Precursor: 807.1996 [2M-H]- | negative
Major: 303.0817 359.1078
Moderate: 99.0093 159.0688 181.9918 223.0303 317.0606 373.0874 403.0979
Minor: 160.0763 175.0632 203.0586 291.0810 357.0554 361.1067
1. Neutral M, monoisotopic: 404.1042
2. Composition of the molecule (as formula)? C19H20N2O6S
3. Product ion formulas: 291.0810 C14H15N2O3S-; 181.9918 C7H4NO3S-; 99.0093 C4H3O3-
4. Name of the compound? 1-{4-[(3-ethoxyphenyl)sulfamoyl]phenyl}-5-oxopyrrolidine-3-carboxylic acid
5. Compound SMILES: O(CC)c1cccc(NS(=O)(=O)c2ccc(N3CC(C(=O)O)CC3=O)cc2)c1
6. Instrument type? Bruker timsTOF Pro 2
7. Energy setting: 60 eV
8. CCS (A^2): 259.8
